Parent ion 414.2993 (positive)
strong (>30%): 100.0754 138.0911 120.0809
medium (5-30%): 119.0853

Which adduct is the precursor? [M+H-2H2O]+. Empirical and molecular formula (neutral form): C26H43NO5. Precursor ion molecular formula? C26H40NO3+. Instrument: Orbitrap ID-X. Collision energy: NCE 20.
